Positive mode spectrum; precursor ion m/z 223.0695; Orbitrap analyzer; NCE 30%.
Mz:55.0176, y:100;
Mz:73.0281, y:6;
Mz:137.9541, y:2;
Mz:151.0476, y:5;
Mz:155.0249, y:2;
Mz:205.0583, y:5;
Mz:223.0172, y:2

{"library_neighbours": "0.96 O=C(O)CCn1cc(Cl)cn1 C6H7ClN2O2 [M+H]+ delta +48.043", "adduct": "[M+H]+", "formula": "C8H9F3N2O2", "fragments": "205.0583 C8H8F3N2O+, 151.0476 C5H6F3N2+, 73.0281 C3H5O2+, 55.0176 C3H3O+", "neutral_losses": "H2O (water) to 205.0583", "smiles": "Cc1cc(C(F)(F)F)nn1CCC(=O)O"}
